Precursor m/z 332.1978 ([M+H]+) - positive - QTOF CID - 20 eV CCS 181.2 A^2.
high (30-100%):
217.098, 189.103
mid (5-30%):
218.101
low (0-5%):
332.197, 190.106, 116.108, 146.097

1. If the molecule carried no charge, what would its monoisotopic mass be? 331.1896
2. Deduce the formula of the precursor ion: C18H26N3O3+
3. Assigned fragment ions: 217.098 C12H13N2O2+, 189.103 C11H13N2O+
4. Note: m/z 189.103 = C11H13N2O+
5. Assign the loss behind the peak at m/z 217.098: C6H13NO
6. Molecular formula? C18H25N3O3
7. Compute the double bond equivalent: 8
8. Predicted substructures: amide, alcohol, urea, benzene ring, piperidine
9. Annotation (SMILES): O=C(CN1CCC(c2ccccc2)NC1=O)N1CC(O)CCC1C
10. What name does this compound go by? rac-1-{2-[(2R,5R)-5-hydroxy-2-methylpiperidin-1-yl]-2-oxoethyl}-4-phenyl-1,3-diazinan-2-one
